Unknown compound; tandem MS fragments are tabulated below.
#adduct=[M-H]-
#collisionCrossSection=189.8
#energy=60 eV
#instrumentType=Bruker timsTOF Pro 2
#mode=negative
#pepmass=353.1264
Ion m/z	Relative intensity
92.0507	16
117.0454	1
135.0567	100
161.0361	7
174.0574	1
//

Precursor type [M-H]-; M(neutral) = 353.1264 + 1.0073 = 354.1337 Da.
Accurate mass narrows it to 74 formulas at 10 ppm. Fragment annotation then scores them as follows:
C11H18N10O2S +0.5 ppm, 100%
C15H19FN4O5 -0.8 ppm, 100%
C16H23N2O5P -2.2 ppm, 100%
C18H18N4O4 +2.5 ppm, 100%
C17H23ClN2O4 -2.7 ppm, 100%
Tie-break: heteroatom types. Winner C18H18N4O4 (+2.5 ppm, RDBE 12); runner-up C11H18N10O2S needs more element kinds.
Candidate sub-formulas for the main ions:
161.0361 C8H5N2O2-, loss of C10H12N2O2
135.0567 C7H7N2O-, loss of C11H10N2O3
92.0507 C6H6N-, loss of C12H11N3O4
The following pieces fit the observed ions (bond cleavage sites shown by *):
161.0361 *c1cccc(C(=O)NC(N)=O)c1
135.0567 *NC(=O)c1cccc(N*)c1
Result: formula C18H18N4O4, SMILES CC(=O)N(CC(=O)Nc1cccc(C(=O)NC(N)=O)c1)c1ccccc1
